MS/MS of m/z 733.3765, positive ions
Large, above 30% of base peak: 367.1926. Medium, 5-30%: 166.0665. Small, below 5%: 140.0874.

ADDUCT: [2M+H]+
FORMULA: C21H23FN4O
SMILES: Cc1ccc(C)c(-n2ncc(NC(=O)c3ccc(N(C)C)cc3F)c2C)c1
INSTRUMENT: Bruker timsTOF Pro 2
COLLISION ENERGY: 20/40/60 eV combined
CCS: 289.1
